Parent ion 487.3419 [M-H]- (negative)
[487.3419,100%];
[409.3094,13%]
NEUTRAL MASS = 488.3502
CANDIDATE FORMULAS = C21H47F3N6OS (+1.6 ppm), C28H50F2O2S (-1.6 ppm), C30H48O5 (-2.0 ppm), C26H44F4N4 (-2.1 ppm), C28H47F3O3 (+3.0 ppm); 26 CHNOPSFCl formulas within 5 ppm
FORMULA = C30H48O5
PRECURSOR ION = C30H47O5-
FRAGMENTS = 409.3094 C28H41O2-
CLASS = Lipids and lipid-like molecules > Prenol lipids > Triterpenoids
SMILES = CC1(C)CCC2(C(=O)O)CCC3(C)C(=CCC4C5(C)CC(O)C(O)C(C)(CO)C5CCC43C)C2C1
REPORTED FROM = Terminalia arjuna, Terminalia alata and 35 more
INSTRUMENT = Orbitrap ID-X
COLLISION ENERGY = 60% (normalized)
